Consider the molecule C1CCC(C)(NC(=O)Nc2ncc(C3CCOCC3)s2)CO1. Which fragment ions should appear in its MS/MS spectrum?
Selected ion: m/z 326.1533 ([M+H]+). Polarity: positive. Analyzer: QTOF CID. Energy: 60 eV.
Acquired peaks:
97.012 (6%) | 98.020 (4%) | 98.061 (3%) | 101.018 (7%) | 109.065 (3%) | 113.018 (5%) | 114.026 (6%) | 127.033 (8%) | 140.041 (3%) | 185.075 (100%) | 211.054 (8%)
Ion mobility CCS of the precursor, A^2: 179.8
